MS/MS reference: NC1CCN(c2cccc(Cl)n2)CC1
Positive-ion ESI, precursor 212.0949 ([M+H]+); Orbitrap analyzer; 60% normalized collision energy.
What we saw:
• 141.021 (100) C6H6ClN2+
• 55.054 (38) C4H7+
• 105.045 (24) C6H5N2+
• 167.037 (16) C8H8ClN2+
• 131.060 (8) C8H7N2+
• 132.068 (5) C8H8N2+
